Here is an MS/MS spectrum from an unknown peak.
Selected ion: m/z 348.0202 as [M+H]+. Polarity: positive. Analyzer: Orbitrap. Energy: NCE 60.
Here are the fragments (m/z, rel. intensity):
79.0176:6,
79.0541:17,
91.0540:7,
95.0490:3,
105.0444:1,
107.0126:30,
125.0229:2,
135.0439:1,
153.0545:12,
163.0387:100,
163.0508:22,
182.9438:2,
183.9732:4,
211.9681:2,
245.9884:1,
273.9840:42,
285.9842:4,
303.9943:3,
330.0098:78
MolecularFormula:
C15H10ClN3O3S
Structure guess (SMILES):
O=C(Nc1c(Cl)ccc2nsnc12)c1ccc2c(c1)OCCO2
